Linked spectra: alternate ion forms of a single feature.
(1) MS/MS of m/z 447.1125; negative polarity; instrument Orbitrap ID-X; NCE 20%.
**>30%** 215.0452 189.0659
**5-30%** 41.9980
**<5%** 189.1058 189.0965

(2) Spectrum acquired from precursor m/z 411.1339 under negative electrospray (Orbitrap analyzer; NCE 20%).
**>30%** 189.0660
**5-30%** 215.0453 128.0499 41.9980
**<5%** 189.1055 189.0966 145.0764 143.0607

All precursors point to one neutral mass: 412.1431 from 447.1125 as [M+Cl]-, 412.1412 from 411.1339 as [M-H]-.
- Formula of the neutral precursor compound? C25H20N2O4
- Which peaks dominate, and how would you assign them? from the [M+Cl]- precursor, 215.0452 C11H7N2O3-, 41.9980 CNO-
- Please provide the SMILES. N#Cc1ccc(C(CC(=O)O)NC(=O)OCC2c3ccccc3-c3ccccc32)cc1
